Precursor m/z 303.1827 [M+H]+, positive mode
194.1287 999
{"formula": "C16H22N4O2", "smiles": "Cc1cc(OCC2CCN(Cc3nc(C)no3)CC2)ccn1", "instrument": "Orbitrap ID-X", "collision_energy": "NCE 20"}
